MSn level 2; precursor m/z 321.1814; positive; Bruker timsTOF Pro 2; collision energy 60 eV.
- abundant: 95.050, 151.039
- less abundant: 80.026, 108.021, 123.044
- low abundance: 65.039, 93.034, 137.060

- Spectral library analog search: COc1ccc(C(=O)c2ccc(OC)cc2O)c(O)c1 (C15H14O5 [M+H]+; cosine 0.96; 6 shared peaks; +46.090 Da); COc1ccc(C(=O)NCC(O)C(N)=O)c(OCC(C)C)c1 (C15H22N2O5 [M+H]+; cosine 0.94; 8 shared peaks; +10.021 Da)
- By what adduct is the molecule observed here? [M+H]+
- What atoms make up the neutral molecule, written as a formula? C17H24N2O4
- Give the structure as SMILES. COc1ccc(C(=O)N(C)CCC(N)=O)c(OC2CCCC2)c1
